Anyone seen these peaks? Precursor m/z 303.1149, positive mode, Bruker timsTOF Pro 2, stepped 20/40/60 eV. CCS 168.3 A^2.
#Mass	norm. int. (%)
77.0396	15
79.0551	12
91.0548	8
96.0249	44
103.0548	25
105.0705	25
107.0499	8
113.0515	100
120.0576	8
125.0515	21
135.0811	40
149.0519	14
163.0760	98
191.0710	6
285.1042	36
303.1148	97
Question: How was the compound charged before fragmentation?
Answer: [M+H]+
Question: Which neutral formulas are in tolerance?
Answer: C11H18F4N2OS (+0.1 ppm), C16H15FN2O3 (+3.2 ppm), C9H23N2O5PS (+3.6 ppm), C13H16F6O (-9.6 ppm); 51 CHNOPSFCl formulas within 10 ppm
Question: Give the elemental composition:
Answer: C16H15FN2O3
Question: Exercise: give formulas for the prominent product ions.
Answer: 285.1042 C16H14FN2O2+; 113.0515 C5H6FN2+; 96.0249 C5H3FN+
Question: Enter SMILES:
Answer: COc1ccc2c(c1)CC(C(=O)Nc1ccc(F)cn1)CO2
Question: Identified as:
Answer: N-(5-fluoropyridin-2-yl)-6-methoxy-3,4-dihydro-2H-1-benzopyran-3-carboxamide
